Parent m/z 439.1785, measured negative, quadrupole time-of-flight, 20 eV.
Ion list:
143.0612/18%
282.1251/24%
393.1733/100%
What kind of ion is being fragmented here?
[M+HCOO]-
Best-fit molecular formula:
C22H23FN4O2
Composition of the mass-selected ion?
C23H24FN4O4-
What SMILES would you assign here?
c1cnc(-c2ccccc2)n1CC1CC(O)C(NC(=O)Cc2ccc(F)cn2)C1
What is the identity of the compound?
rac-2-(5-fluoropyridin-2-yl)-N-[(1R,2R)-2-hydroxy-4-[(2-phenyl-1H-imidazol-1-yl)methyl]cyclopentyl]acetamide
